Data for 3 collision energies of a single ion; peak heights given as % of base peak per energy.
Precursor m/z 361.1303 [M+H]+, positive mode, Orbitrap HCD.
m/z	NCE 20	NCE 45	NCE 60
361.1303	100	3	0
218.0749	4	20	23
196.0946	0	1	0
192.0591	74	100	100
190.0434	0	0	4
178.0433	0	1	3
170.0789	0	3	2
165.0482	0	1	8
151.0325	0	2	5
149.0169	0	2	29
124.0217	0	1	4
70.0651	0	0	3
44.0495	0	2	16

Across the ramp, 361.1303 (C15H20F3N4OS+) is the base peak at the low end and 192.0591 (C9H10N3S+) at the high end.
1. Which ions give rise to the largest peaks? 218.0749 C11H12N3S+, 192.0591 C9H10N3S+, 149.0169 C7H5N2S+, 44.0495 C2H6N+
2. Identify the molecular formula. C15H19F3N4OS
3. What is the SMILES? Cc1cc2c(N3CCN(CC(C)(O)C(F)(F)F)CC3)ncnc2s1
